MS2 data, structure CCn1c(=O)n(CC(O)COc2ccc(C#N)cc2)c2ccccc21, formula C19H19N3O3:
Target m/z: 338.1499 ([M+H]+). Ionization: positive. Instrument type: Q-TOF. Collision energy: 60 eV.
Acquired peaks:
mz,intensity,formula
77.0398,103,C6H5+
92.0510,125,C6H6N+
102.0350,192,C7H4N+
103.0553,341,C8H7+
104.0503,60,C7H6N+
107.0612,42,C6H7N2+
119.0614,999,C7H7N2+
128.0503,52,C9H6N+
130.0663,337,C9H8N+
132.0455,32,C8H6NO+
134.0482,76,C7H6N2O+
135.0564,87,C7H7N2O+
145.0405,31,C8H5N2O+
145.0773,107,C9H9N2+
147.0559,278,C8H7N2O+
147.0923,43,C9H11N2+
158.0487,45,C9H6N2O+
171.0559,60,C10H7N2O+
173.0714,111,C10H9N2O+
175.0875,192,C10H11N2O+
CCS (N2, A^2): 184.9
